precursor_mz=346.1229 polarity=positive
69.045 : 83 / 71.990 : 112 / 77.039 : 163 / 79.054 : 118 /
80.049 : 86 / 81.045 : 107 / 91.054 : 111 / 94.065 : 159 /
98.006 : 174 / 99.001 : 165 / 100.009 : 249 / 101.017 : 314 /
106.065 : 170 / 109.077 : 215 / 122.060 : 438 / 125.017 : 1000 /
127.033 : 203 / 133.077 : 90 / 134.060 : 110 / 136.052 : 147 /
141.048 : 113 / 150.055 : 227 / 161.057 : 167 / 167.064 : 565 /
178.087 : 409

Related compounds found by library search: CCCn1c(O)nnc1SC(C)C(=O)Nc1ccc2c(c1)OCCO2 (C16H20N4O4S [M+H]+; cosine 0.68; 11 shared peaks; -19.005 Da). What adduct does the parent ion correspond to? [M+H]+. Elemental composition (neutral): C17H19N3O3S. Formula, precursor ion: C17H20N3O3S+. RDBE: 10. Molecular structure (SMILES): CC(Sc1nccn1C1CC1)C(=O)Nc1ccc2c(c1)OCCO2. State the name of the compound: 2-[(1-cyclopropyl-1H-imidazol-2-yl)sulfanyl]-N-(2,3-dihydro-1,4-benzodioxin-6-yl)propanamide. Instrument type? Bruker timsTOF Pro 2. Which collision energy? 60 eV. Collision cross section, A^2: 185.9.
